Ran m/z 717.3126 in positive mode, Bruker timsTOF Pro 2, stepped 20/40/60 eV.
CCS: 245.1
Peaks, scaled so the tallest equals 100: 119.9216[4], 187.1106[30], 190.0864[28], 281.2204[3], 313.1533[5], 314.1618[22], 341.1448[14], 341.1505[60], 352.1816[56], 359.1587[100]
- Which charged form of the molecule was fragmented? [2M+H]+
- So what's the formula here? C19H22N2O5
- Groups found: carboxylic acid; amide; benzene ring; piperidine; furan
- Any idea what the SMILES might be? Cc1ccc2c(CC(=O)N3CC(C(=O)NC)CCC3C(=O)O)coc2c1
- Compound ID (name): (2S,5S)-1-[2-(6-methyl-1-benzofuran-3-yl)acetyl]-5-(methylcarbamoyl)piperidine-2-carboxylic acid
